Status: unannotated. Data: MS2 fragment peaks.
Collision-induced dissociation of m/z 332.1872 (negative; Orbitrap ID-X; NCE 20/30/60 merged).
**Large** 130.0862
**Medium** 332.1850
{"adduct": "[M-H]-", "formula": "C19H27NO4", "smiles": "CC(C)CC(NC(=O)Cc1ccc2c(c1)CCC(C)(C)O2)C(=O)O"}
